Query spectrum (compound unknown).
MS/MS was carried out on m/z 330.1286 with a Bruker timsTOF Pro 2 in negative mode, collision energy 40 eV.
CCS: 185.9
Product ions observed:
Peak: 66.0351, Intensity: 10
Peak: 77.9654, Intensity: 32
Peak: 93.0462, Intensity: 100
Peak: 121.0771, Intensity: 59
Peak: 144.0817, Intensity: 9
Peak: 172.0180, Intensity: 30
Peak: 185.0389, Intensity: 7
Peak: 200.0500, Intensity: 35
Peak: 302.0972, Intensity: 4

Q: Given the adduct [M-H]-, what is the neutral mass? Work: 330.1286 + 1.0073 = 331.1359 Da.
The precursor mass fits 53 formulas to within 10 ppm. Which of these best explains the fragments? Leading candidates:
C8H23FN7O2PS +1.0 ppm, 100%
C17H21N3O2S +1.3 ppm, 100%
C14H22FN3O3S -2.2 ppm, 100%
C12H27FNO4PS -7.2 ppm, 97%
C13H27ClFNO3S -7.7 ppm, 93%
Fragment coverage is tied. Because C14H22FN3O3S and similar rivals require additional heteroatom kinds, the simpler C17H21N3O2S is chosen (+1.3 ppm; RDBE 9).
Consistent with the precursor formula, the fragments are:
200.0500 C7H10N3O2S-, loss of C10H10
172.0180 C5H6N3O2S-, loss of C12H14
121.0771 C7H9N2-, loss of C10H11NO2S
93.0462 C5H5N2-, loss of C12H15NO2S
77.9654 NO2S-, loss of C17H20N2
Parts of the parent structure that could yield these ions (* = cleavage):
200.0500 *NS(=O)(=O)c1cnn(C2CCC2)c1
121.0771 *c1cnn(C2CCC2)c1
77.9654 *NS(*)(=O)=O
Taken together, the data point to 1-cyclobutyl-N-(5-methyl-2,3-dihydro-1H-inden-1-yl)-1H-pyrazole-4-sulfonamide (C17H21N3O2S; n1cc(S(=O)(=O)NC2CCc3cc(C)ccc32)cn1C1CCC1).
